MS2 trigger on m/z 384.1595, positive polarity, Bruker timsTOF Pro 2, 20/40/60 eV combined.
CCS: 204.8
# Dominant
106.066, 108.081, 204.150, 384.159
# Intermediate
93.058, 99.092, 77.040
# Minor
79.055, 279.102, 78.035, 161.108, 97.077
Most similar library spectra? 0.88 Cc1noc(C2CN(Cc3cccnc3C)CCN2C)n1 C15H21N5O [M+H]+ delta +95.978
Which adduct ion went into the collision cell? [M+H]+
Which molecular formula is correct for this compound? C20H22ClN5O
Product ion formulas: 204.150 C12H18N3+, 108.081 C7H10N+, 106.066 C7H8N+, 99.092 C5H11N2+, 93.058 C6H7N+
Characteristic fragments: 77.040 = phenyl
Give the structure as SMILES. Cc1ncccc1CN1CCN(Cc2nc(-c3ccc(Cl)cc3)no2)CC1
